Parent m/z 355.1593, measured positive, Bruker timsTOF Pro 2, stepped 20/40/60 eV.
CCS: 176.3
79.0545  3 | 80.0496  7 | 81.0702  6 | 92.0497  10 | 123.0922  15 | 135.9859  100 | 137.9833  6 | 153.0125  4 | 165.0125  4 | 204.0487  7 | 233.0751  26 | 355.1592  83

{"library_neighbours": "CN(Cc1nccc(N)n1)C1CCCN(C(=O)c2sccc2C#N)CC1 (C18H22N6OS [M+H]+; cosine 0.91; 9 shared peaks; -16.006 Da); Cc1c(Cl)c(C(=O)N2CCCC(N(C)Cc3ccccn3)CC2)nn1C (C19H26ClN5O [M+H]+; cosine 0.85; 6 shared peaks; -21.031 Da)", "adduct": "[M+H]+", "neutral_mass": "354.1514", "candidate_formulas": "C19H22N4OS (+1.7 ppm), C15H30O5S2 (-4.1 ppm), C16H26N4OS2 (-7.8 ppm); 66 CHNOPSFCl formulas within 10 ppm", "formula": "C19H22N4OS", "fragments": "233.0751 C12H13N2OS+; 204.0487 C11H10NOS+; 135.9859 C6H2NOS+; 123.0922 C7H11N2+; 92.0497 C6H6N+", "rdbe": "11", "smiles": "c1(CN(C)C2CCCN(C(=O)c3sccc3C#N)CC2)ccccn1", "name": "2-(4-{methyl[(pyridin-2-yl)methyl]amino}azepane-1-carbonyl)thiophene-3-carbonitrile"}
